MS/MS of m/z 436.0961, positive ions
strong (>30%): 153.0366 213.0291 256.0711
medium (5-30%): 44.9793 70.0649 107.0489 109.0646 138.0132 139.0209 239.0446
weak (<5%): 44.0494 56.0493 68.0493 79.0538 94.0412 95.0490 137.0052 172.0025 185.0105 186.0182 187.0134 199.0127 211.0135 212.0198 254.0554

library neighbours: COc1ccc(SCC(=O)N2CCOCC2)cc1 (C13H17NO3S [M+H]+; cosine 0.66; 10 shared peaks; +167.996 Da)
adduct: [M+H]+
neutral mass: 435.0887
formula: C20H19F2N3O2S2
smiles: COc1ccc(SCC(=O)N2CCN(c3nc4c(F)cc(F)cc4s3)CC2)cc1
instrument: Orbitrap ID-X
collision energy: NCE 60
